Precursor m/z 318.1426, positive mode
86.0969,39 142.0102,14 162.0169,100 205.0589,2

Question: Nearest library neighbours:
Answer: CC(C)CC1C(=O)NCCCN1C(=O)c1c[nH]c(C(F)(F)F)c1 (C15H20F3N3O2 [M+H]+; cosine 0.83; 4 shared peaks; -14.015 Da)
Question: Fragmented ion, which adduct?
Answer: [M+H]+
Question: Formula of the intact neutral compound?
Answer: C14H18F3N3O2
Question: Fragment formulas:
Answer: 162.0169 C6H3F3NO+; 142.0102 C6H2F2NO+; 86.0969 C5H12N+
Question: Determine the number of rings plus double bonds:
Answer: 6
Question: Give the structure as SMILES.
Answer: CC(NC(=O)c1c[nH]c(C(F)(F)F)c1)C(=O)N1CCCCC1
Question: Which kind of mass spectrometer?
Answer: Bruker timsTOF Pro 2
Question: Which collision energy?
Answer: 40 eV
Question: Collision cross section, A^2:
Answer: 172.4
